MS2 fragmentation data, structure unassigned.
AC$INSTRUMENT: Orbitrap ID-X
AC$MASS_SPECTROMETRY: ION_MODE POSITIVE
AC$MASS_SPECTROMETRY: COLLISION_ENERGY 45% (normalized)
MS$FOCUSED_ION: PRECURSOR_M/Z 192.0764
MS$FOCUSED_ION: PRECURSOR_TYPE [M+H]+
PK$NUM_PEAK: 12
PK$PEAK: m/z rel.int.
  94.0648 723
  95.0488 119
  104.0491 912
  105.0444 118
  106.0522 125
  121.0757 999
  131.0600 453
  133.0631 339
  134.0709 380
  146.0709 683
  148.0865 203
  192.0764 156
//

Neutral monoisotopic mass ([M+H]+): 192.0764 - 1.0073 = 191.0691 Da
A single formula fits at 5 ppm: C9H9N3O2 (-1.8 ppm; RDBE 7).
Which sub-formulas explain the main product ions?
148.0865 C8H10N3+, loss of carbon dioxide (CO2)
146.0709 C8H8N3+, loss of formic acid (or H2O + CO) (CH2O2)
134.0709 C7H8N3+, loss of C2H2O2
133.0631 C7H7N3+, loss of C2H3O2
131.0600 C8H7N2+, loss of CH3NO2
Which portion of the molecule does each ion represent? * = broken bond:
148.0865 *Cn1cc2cc(C)cnc2n1
146.0709 *Cn1cc2cc(C)cnc2n1
134.0709 *n1cc2cc(C)cnc2n1
133.0631 *n1cc2cc(C)cnc2n1
Spectrum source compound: Cc1cnc2nn(CC(=O)O)cc2c1, C9H9N3O2.
